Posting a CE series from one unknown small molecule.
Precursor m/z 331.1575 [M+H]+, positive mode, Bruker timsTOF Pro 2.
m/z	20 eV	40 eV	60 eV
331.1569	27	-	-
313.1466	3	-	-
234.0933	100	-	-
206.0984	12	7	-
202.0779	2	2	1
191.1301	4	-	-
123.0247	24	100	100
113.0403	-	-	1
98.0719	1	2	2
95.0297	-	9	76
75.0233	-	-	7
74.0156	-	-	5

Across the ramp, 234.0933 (C13H13FNO2+) is the base peak at the low end and 123.0247 (C7H4FO+) at the high end.
Annotate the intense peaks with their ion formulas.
234.0933 C13H13FNO2+; 206.0984 C12H13FNO+; 123.0247 C7H4FO+; 95.0297 C6H4F+
Formula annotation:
C17H19FN4O2
Structure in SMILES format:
Cn1ccc(NC(=O)C2CCCN(C(=O)c3ccc(F)cc3)C2)n1
Which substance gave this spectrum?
1-(4-fluorobenzoyl)-N-(1-methyl-1H-pyrazol-3-yl)piperidine-3-carboxamide
